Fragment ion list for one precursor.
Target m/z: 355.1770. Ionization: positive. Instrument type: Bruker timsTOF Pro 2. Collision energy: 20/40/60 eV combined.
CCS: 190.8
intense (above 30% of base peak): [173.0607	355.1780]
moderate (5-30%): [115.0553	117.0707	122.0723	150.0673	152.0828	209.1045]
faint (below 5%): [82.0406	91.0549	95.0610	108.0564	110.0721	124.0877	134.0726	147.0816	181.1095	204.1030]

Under [M+H]+, neutral M equals 355.1770 - 1.0073 = 354.1697 Da.
10 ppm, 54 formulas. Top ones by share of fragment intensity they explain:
C12H22N10OS -0.4 ppm, 100%
C19H22N4O3 +1.5 ppm, 100%
C16H23FN4O4 -1.7 ppm, 100%
Candidate C19H22N4O3 preferred (+1.5 ppm, RDBE 11); candidates such as C12H22N10OS achieve the same coverage only with more heteroatom kinds.
The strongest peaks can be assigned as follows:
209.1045 C9H13N4O2+, loss of C10H10O
204.1030 C12H14NO2+, loss of C7H9N3O
173.0607 C11H9O2+, loss of C8H14N4O
152.0828 C7H10N3O+, loss of C12H13NO2
150.0673 C7H8N3O+, loss of C12H15NO2
122.0723 C6H8N3+, loss of C13H15NO3
117.0707 C9H9+, loss of C10H14N4O3
115.0553 C9H7+, loss of C10H16N4O3
110.0721 C5H8N3+, loss of C14H15NO3
Pieces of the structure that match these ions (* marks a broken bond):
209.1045 *C(=O)N(C)CC1OCCC1c1ncn[nH]1
204.1030 *N(C)C(=O)c1cc2cc(C)c(C)cc2o1
173.0607 *C(=O)c1cc2cc(C)c(C)cc2o1
152.0828 *CC1OCCC1c1ncn[nH]1
Solution: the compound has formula C19H22N4O3 and SMILES O=C(c1cc2cc(C)c(C)cc2o1)N(C)CC1OCCC1c1ncn[nH]1.
